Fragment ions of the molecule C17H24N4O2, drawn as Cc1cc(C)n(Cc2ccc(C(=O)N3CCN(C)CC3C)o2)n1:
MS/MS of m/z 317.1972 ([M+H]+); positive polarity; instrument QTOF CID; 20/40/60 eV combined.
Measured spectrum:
strong (30-100%): 81.0335 111.0921 221.1288. medium (5-30%): 70.0653 97.0764 113.1064 139.0868 317.1980. weak (0-5%): 84.0808 95.0497 96.0686 109.0285 135.0915 193.1343.
Ion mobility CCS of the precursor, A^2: 178.3
